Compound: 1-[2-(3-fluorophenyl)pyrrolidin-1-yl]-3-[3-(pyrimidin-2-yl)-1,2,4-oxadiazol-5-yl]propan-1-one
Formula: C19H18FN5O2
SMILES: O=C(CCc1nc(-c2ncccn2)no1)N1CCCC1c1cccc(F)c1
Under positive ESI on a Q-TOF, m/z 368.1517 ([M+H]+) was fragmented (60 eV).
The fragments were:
       mz    Height annotation
   79.030        21
  109.046        52    C7H6F+
  121.052       100
  129.071         5
  133.046         4    C9H6F+
  134.053         9    C9H7F+
  147.062         5   C10H8F+
  149.077        13  C10H10F+
Ion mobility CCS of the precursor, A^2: 187.3
